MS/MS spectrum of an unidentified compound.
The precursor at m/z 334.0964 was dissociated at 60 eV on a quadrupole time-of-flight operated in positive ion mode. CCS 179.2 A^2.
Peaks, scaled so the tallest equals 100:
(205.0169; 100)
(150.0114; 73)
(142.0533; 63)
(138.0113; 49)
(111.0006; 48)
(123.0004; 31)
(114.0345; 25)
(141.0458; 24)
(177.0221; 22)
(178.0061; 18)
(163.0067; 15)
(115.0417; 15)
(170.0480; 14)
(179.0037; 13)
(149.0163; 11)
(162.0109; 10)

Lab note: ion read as [M+H]+, so M = 334.0964 - 1.0073 = 333.0891 Da.
Accurate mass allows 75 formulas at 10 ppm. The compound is C16H16ClN3O3 (+3.3 ppm, 10 rings plus double bonds).
Assigned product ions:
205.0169 C10H6ClN2O+, loss of C6H11NO2
177.0221 C9H6ClN2+, loss of C7H11NO3
162.0109 C9H5ClN+, loss of C7H12N2O3
142.0533 C9H6N2+, loss of C7H11ClNO3
111.0006 C6H4Cl+, loss of C10H13N3O3
Annotated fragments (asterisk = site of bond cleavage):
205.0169 *C(=O)c1cnn(-c2ccccc2Cl)c1
177.0221 *c1cnn(-c2ccccc2Cl)c1
142.0533 *c1cnn(-c2ccccc2*)c1
111.0006 *c1ccccc1Cl
Structure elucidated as c1c(C(=O)N2CCC(C(=O)O)CC2)cnn1-c1ccccc1Cl; its formula is C16H16ClN3O3.
